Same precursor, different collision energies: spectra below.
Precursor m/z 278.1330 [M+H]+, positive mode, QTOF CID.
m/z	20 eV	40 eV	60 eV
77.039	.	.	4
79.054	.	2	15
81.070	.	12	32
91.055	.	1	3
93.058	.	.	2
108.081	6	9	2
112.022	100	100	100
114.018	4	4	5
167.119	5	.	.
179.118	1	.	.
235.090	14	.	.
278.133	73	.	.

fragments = 235.090 C12H15N2OS+; 112.022 C5H6NS+; 81.070 C6H9+; 79.054 C6H7+
formula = C14H19N3OS
smiles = c1(CCN(C)C(=O)C2(C#N)CCCCC2)nccs1
